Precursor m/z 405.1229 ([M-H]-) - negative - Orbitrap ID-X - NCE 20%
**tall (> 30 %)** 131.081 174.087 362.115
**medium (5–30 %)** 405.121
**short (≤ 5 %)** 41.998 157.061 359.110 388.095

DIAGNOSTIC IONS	41.998 = cyanate
FORMULA	C18H22N4O5S
GROUPS	carboxylic acid, amide, methoxy, urea, benzene ring, thiazole
SMILES	N(C(=O)Cc1csc(-c2ccccc2OC)n1)C(CCCNC(N)=O)C(=O)O
